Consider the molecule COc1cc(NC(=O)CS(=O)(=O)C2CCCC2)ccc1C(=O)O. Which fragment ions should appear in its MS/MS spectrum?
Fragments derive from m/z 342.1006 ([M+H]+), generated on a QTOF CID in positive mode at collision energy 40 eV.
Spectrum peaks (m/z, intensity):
1) 192.0660 ; intensité 100 <C10H10NO3+>
2) 150.0559 ; intensité 27 <C8H8NO2+>
3) 175.0394 ; intensité 27 <C10H7O3+>
4) 134.0604 ; intensité 26 <C8H8NO+>
5) 149.0601 ; intensité 20 <C9H9O2+>
6) 163.0632 ; intensité 15 <C9H9NO2+>
7) 135.0678 ; intensité 15 <C8H9NO+>
8) 174.0549 ; intensité 11 <C10H8NO2+>
